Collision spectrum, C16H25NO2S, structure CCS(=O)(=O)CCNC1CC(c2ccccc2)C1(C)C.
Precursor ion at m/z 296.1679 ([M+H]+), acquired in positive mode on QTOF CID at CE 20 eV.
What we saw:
[159.1175,100]
[117.0705,69]
[138.0590,17]
[296.1691,9]
[131.0863,3]
Ion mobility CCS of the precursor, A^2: 173.9
